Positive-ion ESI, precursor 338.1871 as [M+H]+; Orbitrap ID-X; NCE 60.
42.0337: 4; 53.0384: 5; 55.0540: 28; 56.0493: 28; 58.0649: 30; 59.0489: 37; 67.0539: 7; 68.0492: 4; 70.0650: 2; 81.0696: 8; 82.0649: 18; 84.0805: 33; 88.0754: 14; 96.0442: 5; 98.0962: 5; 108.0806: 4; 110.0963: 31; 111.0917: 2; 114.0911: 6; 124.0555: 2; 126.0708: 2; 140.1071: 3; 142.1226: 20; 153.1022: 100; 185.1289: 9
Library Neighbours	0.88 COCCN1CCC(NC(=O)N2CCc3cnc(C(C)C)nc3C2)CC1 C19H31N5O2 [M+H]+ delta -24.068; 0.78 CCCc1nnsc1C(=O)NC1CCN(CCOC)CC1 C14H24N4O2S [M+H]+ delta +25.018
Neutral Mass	337.1802
Formula	C17H24FN3O3
Rdbe	7
Smiles	N1(CCOC)CCC(NC(=O)C(=O)Nc2ccc(C)cc2F)CC1
